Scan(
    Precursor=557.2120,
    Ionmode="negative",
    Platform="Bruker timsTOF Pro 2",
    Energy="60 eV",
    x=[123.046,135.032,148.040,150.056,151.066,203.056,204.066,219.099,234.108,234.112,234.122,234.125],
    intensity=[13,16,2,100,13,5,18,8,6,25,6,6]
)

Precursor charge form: [2M-H]-. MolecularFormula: C14H17NO5. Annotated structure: COc1ccc(CNC(=O)C2(C(=O)O)CC2)cc1OC. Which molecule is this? 1-{[(3,4-dimethoxyphenyl)methyl]carbamoyl}cyclopropane-1-carboxylic acid.
